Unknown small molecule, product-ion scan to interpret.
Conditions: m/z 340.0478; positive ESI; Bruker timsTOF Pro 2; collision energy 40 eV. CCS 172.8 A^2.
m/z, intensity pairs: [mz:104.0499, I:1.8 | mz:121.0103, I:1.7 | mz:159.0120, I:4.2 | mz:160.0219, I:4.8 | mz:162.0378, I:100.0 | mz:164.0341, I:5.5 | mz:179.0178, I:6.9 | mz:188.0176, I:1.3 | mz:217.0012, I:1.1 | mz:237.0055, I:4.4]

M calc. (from [M+H]+): 340.0478 - 1.0073 = 339.0405 Da
Elemental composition C13H8F3N5OS (+1.1 ppm, RDBE 11), picked from 103 formulas within 10 ppm.
How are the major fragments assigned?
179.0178 C4H2F3N4O+, loss of C9H7NS
160.0219 C9H6NS+, loss of C4H3F3N4O
159.0120 C4HF2N4O+, loss of C9H8FNS
The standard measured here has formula C13H8F3N5OS and structure O=C(Nc1nnc(C(F)(F)F)[nH]1)c1cnc(-c2ccccc2)s1.
